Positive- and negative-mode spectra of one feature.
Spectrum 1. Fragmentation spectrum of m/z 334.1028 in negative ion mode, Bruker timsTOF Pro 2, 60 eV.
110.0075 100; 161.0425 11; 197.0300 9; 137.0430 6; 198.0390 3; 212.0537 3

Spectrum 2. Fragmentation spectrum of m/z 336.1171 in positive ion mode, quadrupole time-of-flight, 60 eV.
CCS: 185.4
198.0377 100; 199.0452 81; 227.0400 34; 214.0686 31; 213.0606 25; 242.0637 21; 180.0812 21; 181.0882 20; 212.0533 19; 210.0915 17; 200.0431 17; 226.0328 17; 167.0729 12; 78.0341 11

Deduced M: 335.1101 from 334.1028 as [M-H]-; 335.1098 from 336.1171 as [M+H]+.
1. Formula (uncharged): C19H17N3OS
2. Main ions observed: from the [M+H]+ precursor, 227.0400 C13H9NOS+; 214.0686 C13H12NS+; 213.0606 C13H11NS+; 199.0452 C12H9NS+; 198.0377 C12H8NS+
3. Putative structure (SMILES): Cc1ccc(Sc2ncccc2C(=O)Nc2ccncc2)cc1C
